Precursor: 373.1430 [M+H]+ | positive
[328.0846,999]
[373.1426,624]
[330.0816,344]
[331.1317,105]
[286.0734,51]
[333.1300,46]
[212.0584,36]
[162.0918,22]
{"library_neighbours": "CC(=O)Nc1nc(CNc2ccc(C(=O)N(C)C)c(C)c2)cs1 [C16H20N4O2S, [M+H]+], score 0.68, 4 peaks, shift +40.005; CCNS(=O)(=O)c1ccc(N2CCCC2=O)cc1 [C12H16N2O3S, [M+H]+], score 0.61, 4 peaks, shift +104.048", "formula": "C19H21ClN4O2", "smiles": "c1c(C(=O)N(C)C)cnc(N2CCc3ccc(NC(C)=O)cc3C2)c1Cl", "instrument": "Bruker timsTOF Pro 2", "collision_energy": "20 eV", "ccs": "181.3"}
